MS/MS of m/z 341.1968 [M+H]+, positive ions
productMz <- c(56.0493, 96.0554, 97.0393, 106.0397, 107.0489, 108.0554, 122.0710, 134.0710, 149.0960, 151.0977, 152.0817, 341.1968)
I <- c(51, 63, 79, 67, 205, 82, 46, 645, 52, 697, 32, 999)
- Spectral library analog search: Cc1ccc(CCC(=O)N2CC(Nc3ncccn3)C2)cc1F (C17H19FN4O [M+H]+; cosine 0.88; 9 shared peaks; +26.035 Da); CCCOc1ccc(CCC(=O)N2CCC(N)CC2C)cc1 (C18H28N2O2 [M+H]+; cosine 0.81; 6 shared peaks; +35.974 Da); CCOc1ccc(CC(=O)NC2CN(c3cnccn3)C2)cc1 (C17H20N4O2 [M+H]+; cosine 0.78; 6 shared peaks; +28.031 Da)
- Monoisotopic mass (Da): 340.1899
- What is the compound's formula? C19H24N4O2
- Can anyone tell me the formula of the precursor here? C19H25N4O2+
- Structure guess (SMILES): CCCOc1ccc(CCC(=O)N2CC(Nc3ncccn3)C2)cc1
- Which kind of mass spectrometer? Orbitrap ID-X
- Energy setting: NCE 20/45/60 merged
